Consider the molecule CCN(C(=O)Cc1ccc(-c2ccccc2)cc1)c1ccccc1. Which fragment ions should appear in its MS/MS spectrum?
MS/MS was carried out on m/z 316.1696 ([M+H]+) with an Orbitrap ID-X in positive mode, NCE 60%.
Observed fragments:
93.0570; I=7 "C6H7N+",
94.0648; I=16 "C6H8N+",
120.0441; I=3 "C7H6NO+",
120.0805; I=12 "C8H10N+",
122.0961; I=27 "C8H12N+",
152.0619; I=4 "C12H8+",
165.0700; I=3 "C13H9+",
167.0855; I=100 "C13H11+"
